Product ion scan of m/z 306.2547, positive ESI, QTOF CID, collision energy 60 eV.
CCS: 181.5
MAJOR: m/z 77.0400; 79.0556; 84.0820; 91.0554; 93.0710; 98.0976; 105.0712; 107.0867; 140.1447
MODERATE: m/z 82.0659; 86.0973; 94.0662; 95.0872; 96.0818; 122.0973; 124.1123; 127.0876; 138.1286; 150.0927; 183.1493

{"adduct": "[M+H]+", "formula": "C18H31N3O", "smiles": "CCCCN1CCC(NC(=O)N2CC3CC=CCC3C2)CC1"}
